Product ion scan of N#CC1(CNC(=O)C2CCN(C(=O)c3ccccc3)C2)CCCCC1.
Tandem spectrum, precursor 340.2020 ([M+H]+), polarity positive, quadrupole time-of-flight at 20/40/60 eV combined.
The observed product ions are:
77.0390 27
105.0340 78
202.0871 6
218.1660 17
340.2030 100
